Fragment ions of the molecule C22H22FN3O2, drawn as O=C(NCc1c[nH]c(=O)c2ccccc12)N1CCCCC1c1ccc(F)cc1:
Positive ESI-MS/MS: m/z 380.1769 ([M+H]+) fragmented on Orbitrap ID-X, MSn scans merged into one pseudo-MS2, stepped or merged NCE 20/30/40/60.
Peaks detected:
Ion m/z	Relative intensity	ion
56.0131	6	C2H2NO+
75.0229	10	C6H3+
91.0543	6	C7H7+
103.0542	13	C8H7+
109.0448	18	C7H6F+
128.0495	32	C9H6N+
130.0651	12	C9H8N+
131.0491	7
135.0604	12	C9H8F+
140.0494	16	C10H6N+
146.0600	78	C9H8NO+
155.0603	6	C10H7N2+
158.0600	36	C10H8NO+
178.1028	19	C11H13FN+
180.1184	34	C11H15FN+
183.0553	9	C11H7N2O+
201.0659	100	C11H9N2O2+
206.0977	13	C12H13FNO+
235.1246	7	C13H16FN2O+
380.1773	16	C22H23FN3O2+
